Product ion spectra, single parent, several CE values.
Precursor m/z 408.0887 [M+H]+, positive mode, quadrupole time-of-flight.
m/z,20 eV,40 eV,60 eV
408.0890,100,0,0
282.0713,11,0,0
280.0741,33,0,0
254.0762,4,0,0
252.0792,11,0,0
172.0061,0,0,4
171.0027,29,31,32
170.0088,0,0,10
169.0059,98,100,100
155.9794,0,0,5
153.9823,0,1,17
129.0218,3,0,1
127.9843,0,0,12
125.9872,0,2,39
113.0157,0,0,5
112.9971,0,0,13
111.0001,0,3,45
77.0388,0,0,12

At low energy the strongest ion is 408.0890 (C19H20Cl2N3O3+), but at high energy 169.0059 (C8H6ClO2+) outgrows it.
{"fragments": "280.0741 C14H15ClNO3+; 252.0792 C13H15ClNO2+; 169.0059 C8H6ClO2+; 111.0001 C6H4Cl+; 77.0388 C6H5+", "formula": "C19H19Cl2N3O3", "smiles": "COc1ccc(Cl)cc1C(=O)N1CCC(C(=O)Nc2ccc(Cl)cn2)CC1"}
